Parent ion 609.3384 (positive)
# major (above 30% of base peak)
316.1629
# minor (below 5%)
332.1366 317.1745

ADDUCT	[2M+Na]+
FORMULA	C15H23N3O3
FRAGMENTS	316.1629 C15H23N3NaO3+
INSTRUMENT	Bruker timsTOF Pro 2
COLLISION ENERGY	20/40/60 eV combined
CCS	242.5
